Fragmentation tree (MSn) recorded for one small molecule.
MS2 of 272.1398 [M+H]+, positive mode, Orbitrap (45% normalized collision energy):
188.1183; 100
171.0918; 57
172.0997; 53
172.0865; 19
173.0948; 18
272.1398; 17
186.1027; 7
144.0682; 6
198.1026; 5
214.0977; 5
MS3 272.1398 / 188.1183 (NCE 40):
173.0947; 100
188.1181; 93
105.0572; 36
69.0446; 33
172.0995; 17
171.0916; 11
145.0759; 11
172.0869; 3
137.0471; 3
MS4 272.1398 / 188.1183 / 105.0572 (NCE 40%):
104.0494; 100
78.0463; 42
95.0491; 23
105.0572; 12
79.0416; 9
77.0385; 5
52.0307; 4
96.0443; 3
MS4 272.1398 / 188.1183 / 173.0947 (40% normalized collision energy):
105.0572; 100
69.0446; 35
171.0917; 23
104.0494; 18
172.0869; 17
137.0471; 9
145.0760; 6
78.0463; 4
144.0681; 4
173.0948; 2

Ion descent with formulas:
C15H18N3O2+, minus C4H4O2 gives C11H14N3+, minus CH3 gives C10H11N3+
Predicted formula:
C15H17N3O2
Can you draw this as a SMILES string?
CC(NC(=O)C1(O)CC1)c1ccc(-n2ccnc2)cc1
